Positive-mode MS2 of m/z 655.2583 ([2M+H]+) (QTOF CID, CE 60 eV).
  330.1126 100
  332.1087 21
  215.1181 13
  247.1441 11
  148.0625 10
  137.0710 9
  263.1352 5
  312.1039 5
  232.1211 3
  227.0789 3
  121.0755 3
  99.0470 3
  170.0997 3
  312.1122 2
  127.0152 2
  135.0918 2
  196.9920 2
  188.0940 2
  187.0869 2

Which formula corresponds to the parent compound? C14H21N3O4S
What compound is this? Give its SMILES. CNc1ccc(S(N)(=O)=O)cc1NC(=O)CC1(OC)CCC1
Can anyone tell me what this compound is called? 2-(1-methoxycyclobutyl)-N-[2-(methylamino)-5-sulfamoylphenyl]acetamide
